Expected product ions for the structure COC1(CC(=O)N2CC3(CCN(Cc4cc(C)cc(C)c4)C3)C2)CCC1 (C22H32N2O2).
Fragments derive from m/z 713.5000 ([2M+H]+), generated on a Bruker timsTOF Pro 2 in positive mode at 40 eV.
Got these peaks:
207.151 : 10 / 325.230 : 2 <C21H29N2O+> / 357.253 : 100 <C22H33N2O2+>
Ion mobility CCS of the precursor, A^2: 267.3
